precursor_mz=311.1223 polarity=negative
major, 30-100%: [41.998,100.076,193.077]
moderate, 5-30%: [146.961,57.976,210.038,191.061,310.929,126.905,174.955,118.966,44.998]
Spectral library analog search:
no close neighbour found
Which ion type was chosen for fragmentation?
[M-H]-
Candidate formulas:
C18H20N2OS (-0.2 ppm), C12H19F3N2O4 (-0.4 ppm), C20H21ClO (+4.8 ppm); 18 CHNOPSFCl formulas within 5 ppm
Which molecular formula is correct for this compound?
C18H20N2OS
Fragment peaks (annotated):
210.038 C13H8NS-, 100.076 C5H10NO-, 57.976 CNS-, 41.998 CNO-
Structural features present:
amide; aniline nitrogen; benzene ring
Structure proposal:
CC(C)CC(=O)NC(=S)Nc1ccc2c3c(cccc13)CC2
Which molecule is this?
N-(1,2-dihydroacenaphthylen-5-ylcarbamothioyl)-3-methylbutanamide
Which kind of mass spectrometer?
Orbitrap ID-X, MSn scans merged into one pseudo-MS2
Which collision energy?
NCE 20/30/40/60 merged
